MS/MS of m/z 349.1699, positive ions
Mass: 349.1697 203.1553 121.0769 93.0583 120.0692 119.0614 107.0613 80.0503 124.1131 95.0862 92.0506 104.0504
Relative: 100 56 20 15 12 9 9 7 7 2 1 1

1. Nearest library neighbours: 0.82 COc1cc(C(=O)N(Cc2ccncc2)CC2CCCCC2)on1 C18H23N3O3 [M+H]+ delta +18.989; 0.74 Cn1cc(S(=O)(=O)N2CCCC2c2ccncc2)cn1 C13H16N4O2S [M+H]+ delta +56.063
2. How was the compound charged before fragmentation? [M+H]+
3. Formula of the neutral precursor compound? C17H24N4O2S
4. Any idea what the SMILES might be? Cn1cc(S(=O)(=O)N(Cc2ccncc2)CC2CCCCC2)cn1
5. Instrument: Bruker timsTOF Pro 2
6. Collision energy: 20/40/60 eV combined
7. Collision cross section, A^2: 190.0
